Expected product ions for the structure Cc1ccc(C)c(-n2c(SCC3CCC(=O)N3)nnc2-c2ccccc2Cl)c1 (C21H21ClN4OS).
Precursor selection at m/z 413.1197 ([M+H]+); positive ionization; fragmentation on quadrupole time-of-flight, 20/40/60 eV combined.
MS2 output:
```
(91.055,0.03) <C7H7+>
(98.061,0.05) <C5H8NO+>
(105.070,0.06) <C8H9+>
(137.042,0.03)
(138.011,0.13)
(145.077,0.04)
(242.072,0.02)
(316.068,1.00) <C16H15ClN3S+>
(413.121,0.79) <C21H22ClN4OS+>
```
Collision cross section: 187.5
